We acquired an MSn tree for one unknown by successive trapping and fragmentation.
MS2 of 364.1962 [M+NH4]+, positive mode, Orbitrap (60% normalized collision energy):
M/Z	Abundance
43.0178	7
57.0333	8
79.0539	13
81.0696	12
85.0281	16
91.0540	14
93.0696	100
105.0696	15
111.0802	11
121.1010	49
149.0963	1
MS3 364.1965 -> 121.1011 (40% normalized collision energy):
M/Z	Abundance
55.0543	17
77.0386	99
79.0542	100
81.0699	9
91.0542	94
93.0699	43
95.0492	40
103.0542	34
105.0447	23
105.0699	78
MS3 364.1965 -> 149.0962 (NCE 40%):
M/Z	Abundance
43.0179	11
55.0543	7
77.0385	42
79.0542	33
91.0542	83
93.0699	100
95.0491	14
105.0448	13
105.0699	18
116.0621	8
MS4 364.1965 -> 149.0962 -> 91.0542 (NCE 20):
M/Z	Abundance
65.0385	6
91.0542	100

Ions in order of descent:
C16H30NO8+ -(C7H17NO8)-> C9H13+
C16H30NO8+ -(C6H17NO7)-> C10H13O+ -(C3H6O)-> C7H7+
1. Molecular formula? C16H26O8
2. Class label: Terpene glycosides
3. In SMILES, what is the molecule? CC(=CCO)CCC=C(C)C(=O)OC1OC(CO)C(O)C(O)C1O
4. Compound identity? [(2S,3R,4S,5S,6R)-3,4,5-trihydroxy-6-(hydroxymethyl)oxan-2-yl] (2E,6E)-8-hydroxy-2,6-dimethylocta-2,6-dienoate
